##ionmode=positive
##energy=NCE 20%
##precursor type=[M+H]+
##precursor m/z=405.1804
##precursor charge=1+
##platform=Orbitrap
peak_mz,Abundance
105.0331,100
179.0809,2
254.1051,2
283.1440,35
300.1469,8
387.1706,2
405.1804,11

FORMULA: C24H24N2O4
SMILES: c1c(NC(=O)c2ccccc2)c(OCC)cc(NC(=O)c2ccccc2)c1OCC
